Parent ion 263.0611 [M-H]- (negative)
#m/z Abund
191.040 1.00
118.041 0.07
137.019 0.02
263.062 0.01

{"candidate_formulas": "C11H12N4O2S (+1.1 ppm), C6H13ClN8S (+4.3 ppm), C8H10F2N4O4 (+5.2 ppm), C5H15Cl2FN6O (+5.8 ppm); 29 CHNOPSFCl formulas within 10 ppm", "formula": "C11H12N4O2S", "fragments": "191.040 C8H7N4S-", "smiles": "n1nc(N(C)CCC(=O)O)sc1-c1ccccn1", "name": "3-{methyl[5-(pyridin-2-yl)-1,3,4-thiadiazol-2-yl]amino}propanoic acid", "instrument": "Bruker timsTOF Pro 2", "collision_energy": "20 eV", "ccs": "176.6"}
